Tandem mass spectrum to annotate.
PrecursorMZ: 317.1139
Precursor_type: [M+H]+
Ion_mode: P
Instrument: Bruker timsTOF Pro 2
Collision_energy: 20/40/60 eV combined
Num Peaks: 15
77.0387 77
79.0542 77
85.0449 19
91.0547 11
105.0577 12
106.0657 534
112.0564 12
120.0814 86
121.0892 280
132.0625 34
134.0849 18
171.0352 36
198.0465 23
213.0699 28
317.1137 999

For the [M+H]+ case the neutral comes to 317.1139 - 1.0073 = 316.1066 Da.
formula_candidates=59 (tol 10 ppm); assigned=C14H18F2N2O2S; error=+2.9 ppm; rdbe=6
Taking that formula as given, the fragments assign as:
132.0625 C6H8F2N+, loss of C8H11NO2S
121.0892 C8H11N+, loss of C6H8F2NO2S
106.0657 C7H8N+, loss of C7H11F2NO2S
79.0542 C6H7+, loss of C8H12F2N2O2S
77.0387 C6H5+, loss of C8H14F2N2O2S; phenyl
Likely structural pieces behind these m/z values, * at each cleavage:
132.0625 *N1CC2(CCC2(F)F)C1
121.0892 *c1cccc(N(C)C)c1
79.0542 *c1cccc(*)c1
77.0387 *c1cccc(*)c1
Everything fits c1cc(N(C)C)cc(S(=O)(=O)N2CC3(CCC3(F)F)C2)c1, a C14H18F2N2O2S molecule.
Alternative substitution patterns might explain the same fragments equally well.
